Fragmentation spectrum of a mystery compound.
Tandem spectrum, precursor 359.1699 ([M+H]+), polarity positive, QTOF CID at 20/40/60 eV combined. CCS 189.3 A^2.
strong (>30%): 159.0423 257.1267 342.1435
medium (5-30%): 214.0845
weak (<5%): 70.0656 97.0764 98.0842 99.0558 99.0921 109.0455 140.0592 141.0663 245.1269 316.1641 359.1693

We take [M+H]+, so the intact neutral weighs 359.1699 - 1.0073 = 358.1626 Da.
68 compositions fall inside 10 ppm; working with C16H21F3N4O2 (+2.7 ppm; RDBE 7).
Formulas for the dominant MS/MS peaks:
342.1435 C16H19F3N3O2+, loss of ammonia (H3N)
257.1267 C13H16F3N2+, loss of C3H6N2O2
214.0845 C11H11F3N+, loss of C5H11N3O2
159.0423 C8H6F3+, loss of C8H16N4O2
141.0663 C6H9N2O2+, loss of C10H13F3N2
99.0558 C4H7N2O+, loss of C12H15F3N2O
Fragment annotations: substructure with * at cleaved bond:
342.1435 *C(=O)NC(=O)CCN1CCN(Cc2cccc(C(F)(F)F)c2)CC1
257.1267 *CN1CCN(Cc2cccc(C(F)(F)F)c2)CC1
159.0423 *Cc1cccc(C(F)(F)F)c1
On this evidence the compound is [3-(4-{[3-(trifluoromethyl)phenyl]methyl}piperazin-1-yl)propanoyl]urea (C16H21F3N4O2), SMILES NC(=O)NC(=O)CCN1CCN(Cc2cccc(C(F)(F)F)c2)CC1.
